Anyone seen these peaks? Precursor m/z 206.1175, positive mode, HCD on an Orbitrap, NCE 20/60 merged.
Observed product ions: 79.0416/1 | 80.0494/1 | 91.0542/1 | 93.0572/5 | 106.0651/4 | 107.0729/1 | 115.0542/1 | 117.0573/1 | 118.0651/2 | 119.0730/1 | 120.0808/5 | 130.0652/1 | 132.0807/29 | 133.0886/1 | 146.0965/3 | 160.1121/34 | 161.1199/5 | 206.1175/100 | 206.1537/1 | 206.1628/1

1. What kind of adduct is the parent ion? [M+H]+
2. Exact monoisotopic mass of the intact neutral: 205.1103
3. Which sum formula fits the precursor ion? C12H16NO2+
4. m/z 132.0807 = C9H10N+
5. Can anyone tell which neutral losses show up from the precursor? CH2O2 (formic acid (or H2O + CO)) to 160.1121; C3H6O2 (C3H6O2 (methyl acetate or propionic acid)) to 132.0807
6. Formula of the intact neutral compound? C12H15NO2
7. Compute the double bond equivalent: 6
8. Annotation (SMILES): O=C(O)C1(c2cccnc2)CCCCC1
